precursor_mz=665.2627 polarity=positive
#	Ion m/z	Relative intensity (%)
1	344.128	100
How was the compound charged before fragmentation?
[2M+Na]+
Give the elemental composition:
C17H20FNO4
Formula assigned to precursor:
C34H40F2N2NaO8+
Anyone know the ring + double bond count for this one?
8
MS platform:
Bruker timsTOF Pro 2
Collision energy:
40 eV
CCS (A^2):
241.3
